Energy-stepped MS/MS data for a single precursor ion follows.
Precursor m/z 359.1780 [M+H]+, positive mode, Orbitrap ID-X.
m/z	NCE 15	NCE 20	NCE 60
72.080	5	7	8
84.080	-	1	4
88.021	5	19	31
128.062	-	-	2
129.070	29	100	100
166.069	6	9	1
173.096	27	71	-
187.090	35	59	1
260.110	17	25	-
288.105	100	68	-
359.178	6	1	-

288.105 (C16H18NO2S+) is most intense at low collision energy but is overtaken by 129.070 (C10H9+) at high collision energy.
- Assigned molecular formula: C20H26N2O2S
- What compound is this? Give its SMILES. O=C(C1CSCN1C(=O)CC1CCc2ccccc2C1)N1CCCC1
